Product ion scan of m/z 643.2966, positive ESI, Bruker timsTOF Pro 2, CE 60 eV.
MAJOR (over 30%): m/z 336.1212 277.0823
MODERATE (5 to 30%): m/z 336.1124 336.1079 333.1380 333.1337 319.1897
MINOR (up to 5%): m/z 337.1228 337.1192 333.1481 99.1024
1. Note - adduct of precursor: [2M+Na]+
2. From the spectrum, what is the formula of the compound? C16H18N6O
3. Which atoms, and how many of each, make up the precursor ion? C32H36N12NaO2+
4. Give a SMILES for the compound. CC(C)(C)n1c(NC(=O)c2nccnc2N)nc2ccccc21
